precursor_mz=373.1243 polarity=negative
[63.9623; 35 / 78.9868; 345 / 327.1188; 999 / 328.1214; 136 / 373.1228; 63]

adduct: [M+HCOO]-
candidate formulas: C15H21FN2O3S (+1.2 ppm), C10H16F4N6O2 (-3.0 ppm), C10H22ClFN6OS (+3.8 ppm), C13H25ClO7 (-8.5 ppm); 60 CHNOPSFCl formulas within 10 ppm
formula: C15H21FN2O3S
fragments: 327.1188 C15H20FN2O3S-; 78.9868 CH3O2S-; 63.9623 O2S-
neutral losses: CH2O2 (formic acid from the adduct) to 327.1188
groups: sulfone; urea; benzene ring; aryl fluoride
smiles: c1c(CNC(=O)NCC2(CS(C)(=O)=O)CC2)ccc(C)c1F
instrument: Bruker timsTOF Pro 2
collision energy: 20/40/60 eV combined
ccs: 187.3
